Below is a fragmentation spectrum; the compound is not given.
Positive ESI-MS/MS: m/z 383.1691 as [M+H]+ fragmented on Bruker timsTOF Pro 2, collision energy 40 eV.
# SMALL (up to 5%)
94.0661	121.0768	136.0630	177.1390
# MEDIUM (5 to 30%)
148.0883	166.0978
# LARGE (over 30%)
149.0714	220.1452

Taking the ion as [M+H]+, the neutral mass is 383.1691 - 1.0073 = 382.1618 Da.
Tolerance 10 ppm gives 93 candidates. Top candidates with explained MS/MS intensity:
C18H21F3N4O2 +0.4 ppm, 100%
C16H18N10O2 +1.1 ppm, 100%
C11H21F3N10S -1.4 ppm, 100%
The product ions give C18H21F3N4O2 and C16H18N10O2 the same support; formula: C18H21F3N4O2 (+0.4 ppm, RDBE 9).
Interpreting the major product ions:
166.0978 C8H12N3O+, loss of C10H10F3NO
149.0714 C8H9N2O+, loss of C10H13F3N2O
These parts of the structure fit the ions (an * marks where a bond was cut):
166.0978 *NC(=O)c1ccc(N(C)C)nc1
149.0714 *C(=O)c1ccc(N(C)C)nc1
Output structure CN(C)c1ccc(C(=O)NC(C)(C)COc2ccc(C(F)(F)F)cn2)cn1, formula C18H21F3N4O2.
